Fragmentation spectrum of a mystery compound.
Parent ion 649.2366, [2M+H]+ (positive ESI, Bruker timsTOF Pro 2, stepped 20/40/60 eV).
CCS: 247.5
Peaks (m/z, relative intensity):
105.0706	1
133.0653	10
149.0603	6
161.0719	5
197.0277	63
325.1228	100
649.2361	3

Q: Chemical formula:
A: C15H20N2O4S
Q: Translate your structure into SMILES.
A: CC1NC(=O)CCC1NS(=O)(=O)c1ccc2c(c1)CCCO2
